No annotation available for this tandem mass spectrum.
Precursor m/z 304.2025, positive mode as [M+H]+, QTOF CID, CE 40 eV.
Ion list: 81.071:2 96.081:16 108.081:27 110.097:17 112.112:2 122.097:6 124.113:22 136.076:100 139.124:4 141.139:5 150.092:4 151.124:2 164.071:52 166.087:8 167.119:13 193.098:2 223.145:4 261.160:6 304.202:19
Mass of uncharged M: 303.1947. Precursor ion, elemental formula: C17H26N3O2+. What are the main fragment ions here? 164.071 C9H10NO2+, 136.076 C8H10NO+, 124.113 C8H14N+, 110.097 C7H12N+, 108.081 C7H10N+. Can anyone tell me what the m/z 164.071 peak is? C9H10NO2+. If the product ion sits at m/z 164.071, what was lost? C8H16N2. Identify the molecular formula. C17H25N3O2. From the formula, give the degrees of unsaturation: 7. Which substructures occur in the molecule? amide, tertiary amine, pyrrolidine. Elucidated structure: N1(C(=O)c2oc(CC3CC3)nc2C)CCC2(CCN(C)C2)C1.
